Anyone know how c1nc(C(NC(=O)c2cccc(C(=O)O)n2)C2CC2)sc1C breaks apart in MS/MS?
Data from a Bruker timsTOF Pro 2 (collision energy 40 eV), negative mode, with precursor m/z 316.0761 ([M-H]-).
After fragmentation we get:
98.007 999
78.035 402
193.044 161
121.040 154
272.085 86
105.022 84
173.072 82
131.061 58
Collision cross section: 184.0
